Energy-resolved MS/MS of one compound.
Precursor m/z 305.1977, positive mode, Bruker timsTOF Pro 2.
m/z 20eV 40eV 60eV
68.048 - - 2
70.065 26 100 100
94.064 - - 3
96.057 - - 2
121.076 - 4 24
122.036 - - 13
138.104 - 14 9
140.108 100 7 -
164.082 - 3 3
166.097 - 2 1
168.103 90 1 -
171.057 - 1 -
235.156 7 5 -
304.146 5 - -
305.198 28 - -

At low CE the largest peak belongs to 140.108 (C8H14NO+); by high CE, 70.065 (C4H8N+) is largest.
Adduct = [M+H]+
Fragments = 168.103 C9H14NO2+; 140.108 C8H14NO+; 138.104 C7H12N3+; 122.036 C5H4N3O+; 121.076 C7H9N2+; 70.065 C4H8N+
Formula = C16H24N4O2
Smiles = C1CC(C(=O)Nc2cnn3c2CCCC3)N(C(=O)C(C)C)C1
Name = 1-(2-methylpropanoyl)-N-{4H,5H,6H,7H-pyrazolo[1,5-a]pyridin-3-yl}pyrrolidine-2-carboxamide
